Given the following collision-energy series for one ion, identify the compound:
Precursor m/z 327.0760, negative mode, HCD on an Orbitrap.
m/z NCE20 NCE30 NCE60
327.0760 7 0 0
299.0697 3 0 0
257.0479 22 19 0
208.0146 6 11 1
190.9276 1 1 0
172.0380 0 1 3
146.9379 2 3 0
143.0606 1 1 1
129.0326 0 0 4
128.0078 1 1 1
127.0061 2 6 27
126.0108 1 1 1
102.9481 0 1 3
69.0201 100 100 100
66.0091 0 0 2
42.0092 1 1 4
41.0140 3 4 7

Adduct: [M-H]-
Fragments: 257.0479 C14H10ClN2O-, 69.0201 CHN4-
Formula: C15H13ClN6O
Smiles: O=C(Nc1ccc(Cl)cn1)C(Cc1ccccc1)n1cnnn1
